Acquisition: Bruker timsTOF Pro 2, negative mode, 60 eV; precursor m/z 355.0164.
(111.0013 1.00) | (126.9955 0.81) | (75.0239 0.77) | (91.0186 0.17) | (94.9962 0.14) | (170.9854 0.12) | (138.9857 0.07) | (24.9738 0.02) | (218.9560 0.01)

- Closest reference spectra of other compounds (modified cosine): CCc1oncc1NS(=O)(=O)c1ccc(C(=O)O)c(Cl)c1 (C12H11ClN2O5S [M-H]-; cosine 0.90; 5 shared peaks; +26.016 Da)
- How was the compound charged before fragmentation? [M-H]-
- Formula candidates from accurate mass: C14H13ClN2O5S (+0.9 ppm), C8H16F3N2O4PS2 (-1.2 ppm), C8H5F5N8OS (+2.7 ppm), C10H9ClN8O3S (+8.4 ppm), C14H12O9S (+9.8 ppm); 166 CHNOPSFCl formulas within 10 ppm
- Molecular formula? C14H13ClN2O5S
- Write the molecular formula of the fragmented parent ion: C14H12ClN2O5S-
- Annotate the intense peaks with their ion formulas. 138.9857 C6H3O2S-; 126.9955 C6H4ClO-; 111.0013 C6H4Cl-; 91.0186 C6H3O-; 75.0239 C6H3-
- Which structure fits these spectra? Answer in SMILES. Cc1noc(C2CC2)c1NS(=O)(=O)c1ccc(C(=O)O)c(Cl)c1
- Known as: 2-chloro-4-[(5-cyclopropyl-3-methyl-1,2-oxazol-4-yl)sulfamoyl]benzoic acid
